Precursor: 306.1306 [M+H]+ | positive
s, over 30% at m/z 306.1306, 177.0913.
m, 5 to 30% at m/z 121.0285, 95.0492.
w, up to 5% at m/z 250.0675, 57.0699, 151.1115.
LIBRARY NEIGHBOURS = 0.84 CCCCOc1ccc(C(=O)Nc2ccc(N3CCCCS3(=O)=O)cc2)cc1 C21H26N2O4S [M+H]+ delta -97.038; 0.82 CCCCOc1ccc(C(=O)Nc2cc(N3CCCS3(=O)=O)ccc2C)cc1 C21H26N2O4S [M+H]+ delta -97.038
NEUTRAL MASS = 305.1227
CANDIDATE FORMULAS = C8H20FN3O8 (-0.4 ppm), C12H20F5NS (-1.1 ppm), C14H18F3NO3 (-1.8 ppm), C17H17F2NO2 (+1.9 ppm); 17 CHNOPSFCl formulas within 5 ppm
FORMULA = C17H17F2NO2
FRAGMENTS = 250.0675 C13H10F2NO2+, 177.0913 C11H13O2+, 121.0285 C7H5O2+, 95.0492 C6H7O+
NEUTRAL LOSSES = C4H8 (butene) to 250.0675
RDBE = 9
SMILES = CCCCOc1ccc(C(=O)Nc2ccc(F)cc2F)cc1
INSTRUMENT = Orbitrap ID-X
COLLISION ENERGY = NCE 20
